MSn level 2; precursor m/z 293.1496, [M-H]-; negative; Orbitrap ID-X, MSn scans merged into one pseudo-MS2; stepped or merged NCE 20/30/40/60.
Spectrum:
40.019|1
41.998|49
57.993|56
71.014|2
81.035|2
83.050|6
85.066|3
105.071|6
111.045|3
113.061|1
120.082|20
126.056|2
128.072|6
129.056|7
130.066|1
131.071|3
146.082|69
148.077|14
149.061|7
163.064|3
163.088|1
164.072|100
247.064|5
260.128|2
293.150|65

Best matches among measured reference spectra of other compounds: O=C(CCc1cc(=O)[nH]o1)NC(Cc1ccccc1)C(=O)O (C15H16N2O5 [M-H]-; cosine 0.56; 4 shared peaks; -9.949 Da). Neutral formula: C15H22N2O4. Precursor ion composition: C15H21N2O4-. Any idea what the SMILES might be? Cc1cc(C)cc(C(=O)NOCCCCCC(=O)NO)c1.
